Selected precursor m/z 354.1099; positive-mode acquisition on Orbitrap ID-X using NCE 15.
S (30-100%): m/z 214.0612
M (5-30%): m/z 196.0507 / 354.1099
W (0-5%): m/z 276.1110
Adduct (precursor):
[M+H]+
Formulas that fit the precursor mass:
C19H11N7O (+0.3 ppm), C18H21ClFNOS (+2.8 ppm), C14H21ClFNO6 (-4.3 ppm); 47 CHNOPSFCl formulas within 5 ppm
What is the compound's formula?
C19H11N7O
Q: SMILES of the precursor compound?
N#Cc1cccc(-n2ccc(-c3nc(-c4n[nH]c5ccccc45)no3)n2)c1
